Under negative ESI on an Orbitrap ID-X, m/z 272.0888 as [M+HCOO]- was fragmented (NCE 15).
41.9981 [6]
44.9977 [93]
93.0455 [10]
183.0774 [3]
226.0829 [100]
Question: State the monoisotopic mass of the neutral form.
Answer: 227.0906
Question: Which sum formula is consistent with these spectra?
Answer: C9H13N3O4
Question: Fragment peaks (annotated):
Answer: 226.0829 C9H12N3O4-; 93.0455 C5H5N2-; 41.9981 CNO-
Question: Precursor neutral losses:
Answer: CH2O2 (formic acid from the adduct) to 226.0829
Question: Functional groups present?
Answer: alcohol, pyrimidine
Question: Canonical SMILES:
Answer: Nc1ccn(C2CC(O)C(CO)O2)c(=O)n1
